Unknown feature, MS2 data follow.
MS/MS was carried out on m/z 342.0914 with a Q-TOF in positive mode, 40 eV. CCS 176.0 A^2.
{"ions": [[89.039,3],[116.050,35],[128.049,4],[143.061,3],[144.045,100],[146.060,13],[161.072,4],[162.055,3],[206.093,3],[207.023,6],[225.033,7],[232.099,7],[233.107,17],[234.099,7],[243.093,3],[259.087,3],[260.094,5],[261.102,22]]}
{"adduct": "[M+H]+", "formula": "C17H15N3O3S", "groups": "amide; sulfonamide; benzene ring; pyridine", "smiles": "c1ccc2cc(C(=O)N3CCc4ccc(S(N)(=O)=O)cc43)cn2c1"}
